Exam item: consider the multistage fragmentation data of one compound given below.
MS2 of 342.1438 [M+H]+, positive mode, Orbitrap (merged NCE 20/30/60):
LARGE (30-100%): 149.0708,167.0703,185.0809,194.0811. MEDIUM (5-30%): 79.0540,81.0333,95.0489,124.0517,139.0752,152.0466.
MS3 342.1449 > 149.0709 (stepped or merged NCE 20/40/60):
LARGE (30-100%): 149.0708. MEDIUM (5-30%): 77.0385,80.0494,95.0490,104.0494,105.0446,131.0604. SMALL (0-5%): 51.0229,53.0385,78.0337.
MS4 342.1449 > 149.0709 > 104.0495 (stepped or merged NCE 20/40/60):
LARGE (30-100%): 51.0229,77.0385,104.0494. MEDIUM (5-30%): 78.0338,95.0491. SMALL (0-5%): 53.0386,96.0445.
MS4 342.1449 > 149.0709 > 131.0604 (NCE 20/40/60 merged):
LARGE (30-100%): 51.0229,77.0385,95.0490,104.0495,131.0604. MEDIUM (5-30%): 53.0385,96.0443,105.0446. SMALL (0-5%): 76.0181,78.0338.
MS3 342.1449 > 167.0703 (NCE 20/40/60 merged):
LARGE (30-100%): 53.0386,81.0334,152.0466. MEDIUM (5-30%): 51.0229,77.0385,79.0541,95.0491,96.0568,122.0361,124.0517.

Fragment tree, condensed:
C18H20N3O4+ -(C10H11NO3)-> C8H9N2O+ -(CH3NO)-> C7H6N+
C18H20N3O4+ -(C10H11NO3)-> C8H9N2O+ -(H2O)-> C8H7N2+
C18H20N3O4+ -(C9H9N3O)-> C9H11O3+
1. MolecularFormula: C18H19N3O4
2. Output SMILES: COc1cc(C=Nn2c(C)cc(C)c(C#N)c2=O)cc(OC)c1OC
